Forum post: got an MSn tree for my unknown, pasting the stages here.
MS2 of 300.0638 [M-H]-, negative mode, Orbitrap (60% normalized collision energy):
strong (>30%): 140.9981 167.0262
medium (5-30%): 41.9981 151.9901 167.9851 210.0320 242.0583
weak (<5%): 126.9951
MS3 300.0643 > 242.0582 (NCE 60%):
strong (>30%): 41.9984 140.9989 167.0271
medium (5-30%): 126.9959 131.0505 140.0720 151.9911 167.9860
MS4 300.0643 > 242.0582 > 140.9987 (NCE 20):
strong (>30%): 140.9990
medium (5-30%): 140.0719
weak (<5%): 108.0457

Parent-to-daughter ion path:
C13H15ClNO5- -(C2H2O2)-> C11H13ClNO3-
{"formula": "C13H16ClNO5", "smiles": "COC(C)(C)C(=O)Nc1ccc(OCC(=O)O)c(Cl)c1", "name": "2-[2-chloro-4-(2-methoxy-2-methylpropanamido)phenoxy]acetic acid"}
